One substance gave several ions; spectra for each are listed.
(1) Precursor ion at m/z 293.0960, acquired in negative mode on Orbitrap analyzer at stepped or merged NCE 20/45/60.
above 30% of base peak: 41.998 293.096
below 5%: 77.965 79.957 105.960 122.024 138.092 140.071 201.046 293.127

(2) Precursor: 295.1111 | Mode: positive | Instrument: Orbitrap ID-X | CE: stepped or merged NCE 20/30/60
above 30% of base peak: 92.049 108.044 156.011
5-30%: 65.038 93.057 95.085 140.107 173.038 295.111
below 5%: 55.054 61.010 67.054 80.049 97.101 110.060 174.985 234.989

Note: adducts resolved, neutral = 294.1033 from 293.0960 as [M-H]-, 294.1038 from 295.1111 as [M+H]+.
{"formula": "C14H18N2O3S", "fragments": "from the [M+H]+ precursor, 156.011 C6H6NO2S+, 140.107 C8H14NO+, 108.044 C6H6NO+, 93.057 C6H7N+, 92.049 C6H6N+", "smiles": "O=C(NS(=O)(=O)Cc1cccnc1)C1CCC2CC2C1"}
